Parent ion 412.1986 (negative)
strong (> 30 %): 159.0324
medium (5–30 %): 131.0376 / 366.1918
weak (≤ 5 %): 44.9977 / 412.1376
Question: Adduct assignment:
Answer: [M+HCOO]-
Question: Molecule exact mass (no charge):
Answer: 367.2008
Question: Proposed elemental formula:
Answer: C20H25N5O2
Question: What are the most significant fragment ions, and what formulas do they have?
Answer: 366.1918 C20H24N5O2-, 131.0376 C8H5NO-
Question: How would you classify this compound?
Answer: Quinolones and derivatives
Question: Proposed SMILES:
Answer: O=c1ccc2cc(OCCCCc3nnnn3C3CCCCC3)ccc2[nH]1
Question: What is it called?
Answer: 3,4-Dehydro Cilostazol
Question: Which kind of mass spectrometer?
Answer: Orbitrap ID-X, MSn scans merged into one pseudo-MS2
Question: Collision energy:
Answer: merged NCE 20/40/45/60
